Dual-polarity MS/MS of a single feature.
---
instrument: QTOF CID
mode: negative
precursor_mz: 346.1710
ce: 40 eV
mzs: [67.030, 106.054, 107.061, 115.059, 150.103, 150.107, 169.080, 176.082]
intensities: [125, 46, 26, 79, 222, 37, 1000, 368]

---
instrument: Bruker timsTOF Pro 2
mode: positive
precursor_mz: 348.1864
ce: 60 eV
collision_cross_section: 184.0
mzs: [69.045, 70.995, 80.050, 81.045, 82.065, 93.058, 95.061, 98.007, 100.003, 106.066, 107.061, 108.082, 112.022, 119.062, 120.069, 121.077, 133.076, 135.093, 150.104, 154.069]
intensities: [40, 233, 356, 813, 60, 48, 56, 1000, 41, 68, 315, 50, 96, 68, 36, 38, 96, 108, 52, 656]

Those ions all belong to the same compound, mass 347.1783 from 346.1710 as [M-H]-; 347.1791 from 348.1864 as [M+H]+.
Question: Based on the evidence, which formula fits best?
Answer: C17H25N5OS
Question: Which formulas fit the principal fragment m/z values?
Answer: from the [M-H]- precursor, 176.082 C9H10N3O-; 169.080 C8H13N2S-; 150.103 C8H12N3-; 106.054 C6H6N2-; 67.030 C3H3N2-
Question: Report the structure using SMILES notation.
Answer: CC(C)(C)c1nc(CNC(=O)N2CCCCC2c2cn[nH]c2)cs1
Question: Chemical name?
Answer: N-[(2-tert-butyl-1,3-thiazol-4-yl)methyl]-2-(1H-pyrazol-4-yl)piperidine-1-carboxamide
